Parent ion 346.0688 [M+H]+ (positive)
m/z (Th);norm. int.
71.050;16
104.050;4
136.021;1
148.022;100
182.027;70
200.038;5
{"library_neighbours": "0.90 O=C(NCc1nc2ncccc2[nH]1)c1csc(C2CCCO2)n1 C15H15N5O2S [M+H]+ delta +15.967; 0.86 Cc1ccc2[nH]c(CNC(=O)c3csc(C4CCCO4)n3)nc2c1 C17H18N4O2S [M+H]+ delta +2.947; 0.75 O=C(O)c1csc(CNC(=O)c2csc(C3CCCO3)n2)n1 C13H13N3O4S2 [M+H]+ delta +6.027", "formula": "C16H15N3O2S2", "precursor_ion": "C16H16N3O2S2+", "fragments": "182.027 C8H8NO2S+, 148.022 C8H6NS+, 71.050 C4H7O+", "smiles": "O=C(NCc1nc2ccccc2s1)c1csc(C2CCCO2)n1", "instrument": "Bruker timsTOF Pro 2", "collision_energy": "40 eV", "ccs": "184.1"}
